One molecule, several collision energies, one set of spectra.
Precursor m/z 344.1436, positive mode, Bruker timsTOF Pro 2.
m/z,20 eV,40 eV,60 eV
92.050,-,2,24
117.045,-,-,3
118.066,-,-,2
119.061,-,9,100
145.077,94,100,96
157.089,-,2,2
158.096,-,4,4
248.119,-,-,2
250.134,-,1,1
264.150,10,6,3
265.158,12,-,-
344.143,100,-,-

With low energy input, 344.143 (C18H22N3O2S+) is the prominent product ion; with high energy input, 119.061 (C7H7N2+) is.
Fragmented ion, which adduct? [M+H]+
Fragmentation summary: 265.158 C17H19N3+; 264.150 C17H18N3+; 145.077 C9H9N2+; 119.061 C7H7N2+
Molecular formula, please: C18H21N3O2S
Molecular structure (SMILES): Cc1ccc2nc(CNc3cccc(CS(C)(=O)=O)c3C)cn2c1
